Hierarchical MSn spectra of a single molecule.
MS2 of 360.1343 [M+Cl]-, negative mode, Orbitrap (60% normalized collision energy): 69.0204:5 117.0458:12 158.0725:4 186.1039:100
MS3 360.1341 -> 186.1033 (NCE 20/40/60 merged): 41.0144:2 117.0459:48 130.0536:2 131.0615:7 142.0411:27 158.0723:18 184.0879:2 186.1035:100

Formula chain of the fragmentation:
C16H19ClN7O- -(C5H7ClN4O)-> C11H12N3-
Which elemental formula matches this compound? C16H19N7O. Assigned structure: O=C(CCCn1cnnn1)N1CCCC1c1nc2ccccc2[nH]1.
